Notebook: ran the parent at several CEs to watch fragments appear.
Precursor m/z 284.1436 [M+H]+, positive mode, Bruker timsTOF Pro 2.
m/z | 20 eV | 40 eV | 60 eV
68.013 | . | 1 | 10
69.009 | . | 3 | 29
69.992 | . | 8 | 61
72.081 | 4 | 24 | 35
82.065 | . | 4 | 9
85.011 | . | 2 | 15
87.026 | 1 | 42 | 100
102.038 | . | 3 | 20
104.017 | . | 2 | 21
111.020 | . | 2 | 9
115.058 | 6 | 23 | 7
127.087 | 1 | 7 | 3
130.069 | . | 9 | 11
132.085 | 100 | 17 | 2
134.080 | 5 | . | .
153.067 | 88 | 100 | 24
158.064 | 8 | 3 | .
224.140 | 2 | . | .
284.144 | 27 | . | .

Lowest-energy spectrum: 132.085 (C6H14NS+) on top. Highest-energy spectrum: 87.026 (C4H7S+) on top.
Give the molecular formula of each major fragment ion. 153.067 C7H9N2O2+, 132.085 C6H14NS+, 130.069 C6H12NS+, 115.058 C6H11S+, 104.017 C3H6NOS+, 102.038 C4H8NS+, 87.026 C4H7S+, 85.011 C4H5S+. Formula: C13H21N3O2S. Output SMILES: CC(C)c1cc(NC(=O)N2CCSC(C)(C)C2)no1.
